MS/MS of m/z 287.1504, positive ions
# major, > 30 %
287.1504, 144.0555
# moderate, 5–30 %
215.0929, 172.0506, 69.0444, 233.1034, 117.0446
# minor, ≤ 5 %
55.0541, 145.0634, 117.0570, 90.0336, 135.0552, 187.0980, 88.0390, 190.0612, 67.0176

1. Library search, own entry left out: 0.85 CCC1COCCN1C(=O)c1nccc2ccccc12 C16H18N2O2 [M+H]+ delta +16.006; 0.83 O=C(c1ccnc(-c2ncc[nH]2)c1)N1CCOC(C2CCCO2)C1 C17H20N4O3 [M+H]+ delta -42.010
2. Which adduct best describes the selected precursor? [M+H]+
3. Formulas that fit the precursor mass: C7H20ClFN8O (-0.5 ppm), C15H18N4O2 (+0.5 ppm), C8H18N10S (-1.9 ppm), C9H24Cl2N6 (-2.9 ppm), C10H19ClN8 (+3.5 ppm); 10 CHNOPSFCl formulas within 5 ppm
4. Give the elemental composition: C15H18N4O2
5. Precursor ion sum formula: C15H19N4O2+
6. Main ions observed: 233.1034 C11H13N4O2+; 215.0929 C11H11N4O+; 172.0506 C9H6N3O+; 144.0555 C8H6N3+; 69.0444 C3H5N2+
7. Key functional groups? amide, pyridine, pyrazole
8. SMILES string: CC1CCOCCN1C(=O)c1ccnc(-n2cccn2)c1
9. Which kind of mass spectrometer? Orbitrap ID-X
10. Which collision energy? NCE 15/20/30/60 merged
